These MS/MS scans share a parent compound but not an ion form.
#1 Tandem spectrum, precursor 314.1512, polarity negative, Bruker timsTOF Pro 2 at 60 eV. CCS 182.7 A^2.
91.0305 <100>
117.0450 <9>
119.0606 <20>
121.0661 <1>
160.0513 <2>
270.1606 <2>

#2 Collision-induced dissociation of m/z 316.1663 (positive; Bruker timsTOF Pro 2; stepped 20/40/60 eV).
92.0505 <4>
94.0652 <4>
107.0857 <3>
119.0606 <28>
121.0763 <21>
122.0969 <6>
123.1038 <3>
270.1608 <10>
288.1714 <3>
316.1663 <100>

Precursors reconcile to 315.1585 from 314.1512 as [M-H]-, 315.1590 from 316.1663 as [M+H]+.
FORMULA: C17H21N3O3
FRAGMENTS: from the [M+H]+ precursor, 270.1608 C16H20N3O+; 122.0969 C8H12N+; 121.0763 C7H9N2+; 119.0606 C7H7N2+; 94.0652 C6H8N+
SMILES: O=C(c1ccnc(C2CC2)n1)N1CC2CCCCC2(C(=O)O)C1
